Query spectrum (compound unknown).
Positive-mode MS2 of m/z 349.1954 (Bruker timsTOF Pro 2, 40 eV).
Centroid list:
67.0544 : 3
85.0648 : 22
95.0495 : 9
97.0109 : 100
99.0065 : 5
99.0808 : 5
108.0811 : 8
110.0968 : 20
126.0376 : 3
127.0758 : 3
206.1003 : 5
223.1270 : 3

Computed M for [M+H]+: 349.1954 - 1.0073 = 348.1881
Accurate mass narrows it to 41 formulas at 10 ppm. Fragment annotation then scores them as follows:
C16H29FN2O3S -0.5 ppm, 95%
C19H28N2O2S +2.8 ppm, 98%
C12H25FN8OS +7.2 ppm, 96%
C19H28N2O2S was retained as the molecular formula: +2.8 ppm, RDBE 7, best fragment agreement.
Peak-by-peak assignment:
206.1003 C12H16NS+, loss of C7H13NO2
110.0968 C7H12N+, loss of C12H17NO2S
108.0811 C7H10N+, loss of C12H19NO2S
99.0808 C6H11O+, loss of C13H18N2OS
97.0109 C5H5S+, loss of C14H24N2O2
95.0495 C6H7O+, loss of C13H22N2OS
85.0648 C5H9O+, loss of C14H20N2OS
All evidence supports C19H28N2O2S with the connectivity N(Cc1ccsc1)(C(=O)CC1(COC)CC1)C1CC12CCNCC2.
